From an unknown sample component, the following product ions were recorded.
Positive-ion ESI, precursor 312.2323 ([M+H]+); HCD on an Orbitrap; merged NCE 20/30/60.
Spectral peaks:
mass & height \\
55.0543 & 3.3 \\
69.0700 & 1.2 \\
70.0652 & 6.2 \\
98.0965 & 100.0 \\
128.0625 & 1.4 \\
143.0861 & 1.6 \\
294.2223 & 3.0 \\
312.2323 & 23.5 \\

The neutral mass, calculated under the [M+H]+ assumption, is 312.2323 - 1.0073 = 311.2250 Da.
At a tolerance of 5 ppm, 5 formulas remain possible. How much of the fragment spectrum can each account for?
C21H29NO +0.4 ppm, 100%
C13H31ClFN5 -0.6 ppm, 0%
C11H27F2N7O +1.6 ppm, 99%
C18H30FNO2 -3.3 ppm, 97%
C16H29F4N +4.5 ppm, 95%
Selected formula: C21H29NO (error +0.4 ppm, RDBE 8).
Formulas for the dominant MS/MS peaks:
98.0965 C6H12N+, loss of C15H18O
70.0652 C4H8N+, loss of C17H22O
55.0543 C4H7+, loss of C17H23NO
Matched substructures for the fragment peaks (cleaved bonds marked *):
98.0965 *CN1CCCCC1
So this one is biperiden, C21H29NO, with SMILES OC(CCN1CCCCC1)(c1ccccc1)C1CC2C=CC1C2.
What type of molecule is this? Organic nitrogen compounds > Organonitrogen compounds > Amines
